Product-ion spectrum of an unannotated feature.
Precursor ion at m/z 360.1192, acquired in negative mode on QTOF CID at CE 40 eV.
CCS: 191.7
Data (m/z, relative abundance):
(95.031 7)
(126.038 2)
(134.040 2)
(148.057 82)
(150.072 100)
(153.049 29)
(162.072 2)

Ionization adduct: [M-H]-. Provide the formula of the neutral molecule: C18H20FN3O2S. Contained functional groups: urea, benzene ring, morpholine, thiazole, aryl fluoride. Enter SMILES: O=C(Nc1nc2c(s1)CCCC2)N1CCOCC1c1ccc(F)cc1.
